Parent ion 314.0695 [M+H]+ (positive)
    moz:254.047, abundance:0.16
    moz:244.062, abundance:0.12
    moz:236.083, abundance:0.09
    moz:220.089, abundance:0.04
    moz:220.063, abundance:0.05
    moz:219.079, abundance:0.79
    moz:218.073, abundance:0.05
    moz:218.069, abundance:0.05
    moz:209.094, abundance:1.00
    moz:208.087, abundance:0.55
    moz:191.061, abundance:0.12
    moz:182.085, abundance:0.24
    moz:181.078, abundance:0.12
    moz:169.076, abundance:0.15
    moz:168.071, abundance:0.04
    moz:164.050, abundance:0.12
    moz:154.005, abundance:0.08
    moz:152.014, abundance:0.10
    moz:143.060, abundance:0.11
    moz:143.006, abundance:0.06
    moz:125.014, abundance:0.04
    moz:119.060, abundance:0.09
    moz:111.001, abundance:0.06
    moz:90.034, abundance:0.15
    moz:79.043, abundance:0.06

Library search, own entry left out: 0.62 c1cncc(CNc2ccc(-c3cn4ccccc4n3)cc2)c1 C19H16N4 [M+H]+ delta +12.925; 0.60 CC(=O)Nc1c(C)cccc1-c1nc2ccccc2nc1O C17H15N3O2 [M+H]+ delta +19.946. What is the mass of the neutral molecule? 313.0618. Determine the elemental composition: C16H12ClN3O2. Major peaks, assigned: 254.047 C14H9ClN3+, 208.087 C13H10N3+, 90.034 C6H4N+. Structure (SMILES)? CC(=O)Nc1cc(Cl)ccc1-c1nc2ccccc2nc1O. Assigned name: N-[5-chloro-2-(3-hydroxyquinoxalin-2-yl)phenyl]acetamide. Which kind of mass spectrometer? Bruker timsTOF Pro 2. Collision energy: 60 eV. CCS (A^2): 167.5.
